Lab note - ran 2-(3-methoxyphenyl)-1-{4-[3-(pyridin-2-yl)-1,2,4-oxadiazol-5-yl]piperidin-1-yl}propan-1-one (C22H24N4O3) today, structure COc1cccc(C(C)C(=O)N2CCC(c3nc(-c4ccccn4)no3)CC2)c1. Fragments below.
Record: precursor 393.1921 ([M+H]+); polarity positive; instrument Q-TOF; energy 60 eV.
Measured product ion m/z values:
77.0396:179 78.0347:44 79.0550:234 82.0660:53 84.0817:121 91.0548:78 94.0658:53 103.0550:285 105.0707:770 112.0766:83 120.0571:434 135.0816:999 198.1034:21 231.1248:41
